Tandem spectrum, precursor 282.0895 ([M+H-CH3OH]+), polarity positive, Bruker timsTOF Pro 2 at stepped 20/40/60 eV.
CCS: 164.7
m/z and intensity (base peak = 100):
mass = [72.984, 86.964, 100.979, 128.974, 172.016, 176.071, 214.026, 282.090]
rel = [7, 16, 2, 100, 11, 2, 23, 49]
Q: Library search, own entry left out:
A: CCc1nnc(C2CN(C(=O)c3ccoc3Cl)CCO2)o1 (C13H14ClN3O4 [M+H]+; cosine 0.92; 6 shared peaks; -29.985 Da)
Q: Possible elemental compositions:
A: C15H20ClNO4 (+1.1 ppm), C12H22F2NO2PS (+2.4 ppm), C13H16FN3O5 (+3.3 ppm), C8H14F3N7O3 (-8.3 ppm); 46 CHNOPSFCl formulas within 10 ppm
Q: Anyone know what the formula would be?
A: C15H20ClNO4
Q: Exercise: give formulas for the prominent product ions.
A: 214.026 C9H9ClNO3+, 172.016 C7H7ClNO2+, 128.974 C5H2ClO2+
Q: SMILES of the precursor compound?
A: COC1CCCC1C1COCCN1C(=O)c1ccoc1Cl
Q: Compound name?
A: 4-(2-chlorofuran-3-carbonyl)-3-(2-methoxycyclopentyl)morpholine
